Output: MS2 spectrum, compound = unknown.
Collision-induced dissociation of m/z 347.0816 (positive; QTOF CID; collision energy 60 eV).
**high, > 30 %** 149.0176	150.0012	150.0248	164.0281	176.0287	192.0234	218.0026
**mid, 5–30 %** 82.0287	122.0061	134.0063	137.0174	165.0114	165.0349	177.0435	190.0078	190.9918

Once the [M+H]+ adduct is accounted for, M = 347.0816 - 1.0073 = 346.0743 Da.
Against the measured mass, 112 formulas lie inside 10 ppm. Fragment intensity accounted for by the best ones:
C12H15FN4O5S -1.1 ppm, 89%
C9H13F3N4O7 +2.0 ppm, 88%
C15H14N4O4S +2.2 ppm, 96%
Result: C15H14N4O4S explains the most MS/MS signal at +2.2 ppm, RDBE 11.
Fragments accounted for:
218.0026 C9H4N3O2S+, loss of C6H11NO2
192.0234 C8H6N3OS+, loss of C7H9NO3
176.0287 C8H6N3S+, loss of C7H9NO4
164.0281 C7H6N3S+, loss of C8H9NO4
150.0248 C7H6N2S+, loss of C8H9N2O4
Likely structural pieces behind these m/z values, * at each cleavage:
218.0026 *C(=O)Nc1ccc2nc(NC(*)=O)sc2c1
164.0281 *Nc1ccc2nc(N*)sc2c1
Spectrum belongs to ethyl N-[6-(3-methyl-1,2-oxazole-5-amido)-1,3-benzothiazol-2-yl]carbamate (C15H14N4O4S); structure given as CCOC(=O)Nc1nc2ccc(NC(=O)c3cc(C)no3)cc2s1.
Caveat: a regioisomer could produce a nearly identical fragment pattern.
